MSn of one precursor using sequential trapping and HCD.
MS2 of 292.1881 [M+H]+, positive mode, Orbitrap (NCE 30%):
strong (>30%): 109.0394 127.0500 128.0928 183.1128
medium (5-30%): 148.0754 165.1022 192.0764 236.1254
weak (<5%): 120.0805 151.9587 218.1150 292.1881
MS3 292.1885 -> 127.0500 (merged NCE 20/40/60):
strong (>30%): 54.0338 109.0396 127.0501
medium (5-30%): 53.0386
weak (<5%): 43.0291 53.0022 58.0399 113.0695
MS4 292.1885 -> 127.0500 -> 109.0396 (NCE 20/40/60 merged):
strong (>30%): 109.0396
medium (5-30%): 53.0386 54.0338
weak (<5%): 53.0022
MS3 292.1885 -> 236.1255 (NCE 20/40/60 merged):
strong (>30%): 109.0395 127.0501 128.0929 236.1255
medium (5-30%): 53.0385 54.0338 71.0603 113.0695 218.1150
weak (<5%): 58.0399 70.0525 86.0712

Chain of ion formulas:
C13H22N7O+ -(C4H8)-> C9H14N7O+
formula	C13H21N7O
smiles	Cc1cc(C(=O)Nc2nc(N(C)C)n[nH]2)nn1C(C)(C)C
